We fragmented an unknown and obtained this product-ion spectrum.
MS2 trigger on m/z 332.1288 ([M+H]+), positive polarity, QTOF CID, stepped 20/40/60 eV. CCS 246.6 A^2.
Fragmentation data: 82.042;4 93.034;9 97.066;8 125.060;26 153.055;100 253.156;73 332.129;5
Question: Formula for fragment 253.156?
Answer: C13H21N2O3+
Question: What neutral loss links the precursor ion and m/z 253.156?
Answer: HNO2S
Question: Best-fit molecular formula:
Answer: C13H21N3O5S
Question: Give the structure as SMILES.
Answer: COC(=O)c1oc(CN2CCCN(S(N)(=O)=O)CC2)cc1C
